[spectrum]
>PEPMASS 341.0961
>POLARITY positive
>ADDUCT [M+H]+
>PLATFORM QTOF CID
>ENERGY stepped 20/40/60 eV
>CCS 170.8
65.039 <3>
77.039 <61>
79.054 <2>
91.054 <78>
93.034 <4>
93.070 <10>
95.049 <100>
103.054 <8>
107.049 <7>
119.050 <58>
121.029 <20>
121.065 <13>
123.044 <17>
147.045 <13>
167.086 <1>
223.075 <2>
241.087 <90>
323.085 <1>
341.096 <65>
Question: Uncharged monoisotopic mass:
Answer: 340.0882
Question: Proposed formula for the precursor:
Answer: C18H17N2O3S+
Question: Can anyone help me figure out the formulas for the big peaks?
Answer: 241.087 C15H13O3+; 147.045 C9H7O2+; 123.044 C7H7O2+; 121.029 C7H5O2+; 119.050 C8H7O+; 95.049 C6H7O+; 91.054 C7H7+; 77.039 C6H5+
Question: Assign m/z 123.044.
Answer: C7H7O2+
Question: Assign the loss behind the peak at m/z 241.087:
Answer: C3H4N2S
Question: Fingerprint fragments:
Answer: 77.039 = phenyl
Question: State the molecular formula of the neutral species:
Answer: C18H16N2O3S
Question: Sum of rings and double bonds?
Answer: 12
Question: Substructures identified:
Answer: amide, benzene ring, thiazole
Question: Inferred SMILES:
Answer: O=C(Nc1nccs1)c1ccccc1OCCOc1ccccc1
